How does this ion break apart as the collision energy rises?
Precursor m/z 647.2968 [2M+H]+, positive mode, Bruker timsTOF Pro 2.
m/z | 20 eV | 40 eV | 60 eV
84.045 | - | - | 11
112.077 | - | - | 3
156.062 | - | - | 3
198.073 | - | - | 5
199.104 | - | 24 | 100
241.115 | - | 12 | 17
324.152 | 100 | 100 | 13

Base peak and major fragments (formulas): 241.115 C12H15F2N2O+; 199.104 C10H13F2N2+; 84.045 C4H6NO+. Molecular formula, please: C16H19F2N3O2. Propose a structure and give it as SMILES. O=C1CCC(CC(=O)N2CCN(c3cccc(F)c3F)CC2)N1.
